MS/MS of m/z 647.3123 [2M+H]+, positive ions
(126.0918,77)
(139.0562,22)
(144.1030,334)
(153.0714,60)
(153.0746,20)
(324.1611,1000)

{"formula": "C17H22FNO4", "fragments": "153.0714 C9H10FO+, 144.1030 C7H14NO2+, 126.0918 C7H12NO+", "smiles": "COc1cccc(CCC(=O)N2CCC(CC(=O)O)CC2)c1F", "name": "2-{1-[3-(2-fluoro-3-methoxyphenyl)propanoyl]piperidin-4-yl}acetic acid", "instrument": "Bruker timsTOF Pro 2", "collision_energy": "20/40/60 eV combined", "ccs": "252.4"}
